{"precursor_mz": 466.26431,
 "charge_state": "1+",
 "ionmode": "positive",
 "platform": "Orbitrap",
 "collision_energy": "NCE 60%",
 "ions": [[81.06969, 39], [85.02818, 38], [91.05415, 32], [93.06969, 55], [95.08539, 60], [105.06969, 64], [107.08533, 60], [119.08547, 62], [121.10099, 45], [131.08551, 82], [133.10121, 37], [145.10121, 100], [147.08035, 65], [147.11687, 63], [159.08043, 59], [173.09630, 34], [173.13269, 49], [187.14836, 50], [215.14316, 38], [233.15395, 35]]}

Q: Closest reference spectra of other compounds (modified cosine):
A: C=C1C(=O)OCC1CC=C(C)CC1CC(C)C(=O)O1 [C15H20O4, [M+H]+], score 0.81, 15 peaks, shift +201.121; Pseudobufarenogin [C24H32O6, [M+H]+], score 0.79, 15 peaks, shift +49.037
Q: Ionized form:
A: [M+NH4]+
Q: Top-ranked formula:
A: C21H36O10
Q: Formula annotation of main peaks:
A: 147.11687 C11H15+, 147.08035 C10H11O+, 145.10121 C11H13+, 131.08551 C10H11+, 119.08547 C9H11+, 107.08533 C8H11+, 105.06969 C8H9+, 95.08539 C7H11+
Q: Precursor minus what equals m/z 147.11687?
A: C10H25NO10
Q: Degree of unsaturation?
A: 4
Q: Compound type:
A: Lipids and lipid-like molecules > Prenol lipids > Terpene glycosides
Q: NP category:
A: Terpenoids; Sesquiterpenoids
Q: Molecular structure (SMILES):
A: CC(C)(OC1OC(CO)C(O)C(O)C1O)C1CCC(O)(CO)C2CC(=O)C(C)(O)C2C1
Q: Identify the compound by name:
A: Atractyloside A
Q: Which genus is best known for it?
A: Atractylodes
